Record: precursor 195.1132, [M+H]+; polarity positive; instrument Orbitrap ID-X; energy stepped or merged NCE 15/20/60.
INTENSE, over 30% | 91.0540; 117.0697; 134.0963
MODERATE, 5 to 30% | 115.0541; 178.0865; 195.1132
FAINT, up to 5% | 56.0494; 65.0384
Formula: C10H14N2O2
Name: Solriamfetol
Smiles: NC(=O)OCC(N)Cc1ccccc1
